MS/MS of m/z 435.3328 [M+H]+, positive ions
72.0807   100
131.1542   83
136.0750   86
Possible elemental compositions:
C24H42N4O3 (-0.4 ppm), C19H43ClN8O (+1.6 ppm), C18H43N8O2P (+2.0 ppm); 12 CHNOPSFCl formulas within 5 ppm
Composition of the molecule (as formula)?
C24H42N4O3
Fragment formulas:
131.1542 C7H19N2+, 72.0807 C4H10N+
Any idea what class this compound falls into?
Carboxylic acids and derivatives / Amino acids, peptides, and analogues
Structure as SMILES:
CCCC(=O)NC(Cc1ccc(O)cc1)C(=O)NCCCCCCCNCCCCN
Q: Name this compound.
Philanthotoxin-74
Instrument:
Orbitrap ID-X
Energy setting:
30% (normalized)
